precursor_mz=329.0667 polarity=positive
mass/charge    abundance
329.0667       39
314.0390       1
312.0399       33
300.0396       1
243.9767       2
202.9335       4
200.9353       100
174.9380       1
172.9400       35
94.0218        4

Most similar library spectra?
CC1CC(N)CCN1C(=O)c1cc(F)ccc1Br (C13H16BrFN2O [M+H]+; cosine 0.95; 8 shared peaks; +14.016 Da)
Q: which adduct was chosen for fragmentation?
[M+H]+
Give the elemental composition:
C14H18BrFN2O
Elemental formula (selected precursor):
C14H19BrFN2O+
Assign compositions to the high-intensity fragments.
312.0399 C14H16BrFNO+, 200.9353 C7H3BrFO+, 172.9400 C6H3BrF+, 94.0218 C6H3F+
Count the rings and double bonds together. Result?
6
Proposed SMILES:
CC(N)C1CCCN(C(=O)c2cc(F)ccc2Br)C1
Instrument:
Bruker timsTOF Pro 2
Collision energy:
20/40/60 eV combined
CCS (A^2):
163.8
